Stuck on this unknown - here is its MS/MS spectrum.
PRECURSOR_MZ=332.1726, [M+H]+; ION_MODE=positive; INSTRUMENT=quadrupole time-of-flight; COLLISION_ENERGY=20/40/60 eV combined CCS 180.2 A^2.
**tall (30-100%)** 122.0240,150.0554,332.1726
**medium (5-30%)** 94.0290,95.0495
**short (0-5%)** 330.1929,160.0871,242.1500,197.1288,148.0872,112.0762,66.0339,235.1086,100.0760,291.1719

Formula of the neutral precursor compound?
C16H21N5O3
Which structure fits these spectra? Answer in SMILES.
CCOc1ccc(C(=O)N2CCOC(c3nncn3CC)C2)cn1
Structure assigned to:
4-(6-ethoxypyridine-3-carbonyl)-2-(4-ethyl-4H-1,2,4-triazol-3-yl)morpholine
